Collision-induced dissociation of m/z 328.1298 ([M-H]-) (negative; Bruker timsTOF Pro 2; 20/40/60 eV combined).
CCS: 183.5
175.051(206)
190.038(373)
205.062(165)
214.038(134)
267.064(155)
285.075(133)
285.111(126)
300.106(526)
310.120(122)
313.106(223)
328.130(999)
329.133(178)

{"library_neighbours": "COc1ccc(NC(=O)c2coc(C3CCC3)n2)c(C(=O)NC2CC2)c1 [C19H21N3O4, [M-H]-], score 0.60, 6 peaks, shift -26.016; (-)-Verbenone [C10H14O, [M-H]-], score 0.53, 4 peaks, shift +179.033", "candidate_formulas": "C12H20ClN7O2 (+1.1 ppm), C17H19N3O4 (-1.5 ppm), C12H25ClFN3O2S (+9.3 ppm), C11H25FN3O3PS (+9.9 ppm); 49 CHNOPSFCl formulas within 10 ppm", "formula": "C17H19N3O4", "fragments": "313.106 C16H15N3O4-; 190.038 C9H6N2O3-; 175.051 C9H7N2O2-", "groups": "amide; methoxy; benzene ring", "smiles": "CNC(=O)c1cc(OC)ccc1NC(=O)c1coc(C2CCC2)n1"}
